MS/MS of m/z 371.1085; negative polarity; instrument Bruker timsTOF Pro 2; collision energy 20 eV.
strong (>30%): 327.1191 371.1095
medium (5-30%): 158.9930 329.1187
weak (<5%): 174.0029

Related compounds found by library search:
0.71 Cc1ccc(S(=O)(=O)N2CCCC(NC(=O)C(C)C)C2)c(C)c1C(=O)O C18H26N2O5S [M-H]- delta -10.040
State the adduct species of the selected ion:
[M-H]-
Determine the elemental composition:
C16H21FN2O5S
Give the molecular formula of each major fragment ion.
327.1191 C15H20FN2O3S-, 158.9930 C6H4FO2S-
Moieties:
carboxylic acid, amide, sulfonamide, benzene ring, piperidine, aryl fluoride
Canonical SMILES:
CC(C)C(=O)NC1CCCN(S(=O)(=O)c2cc(F)cc(C(=O)O)c2)C1
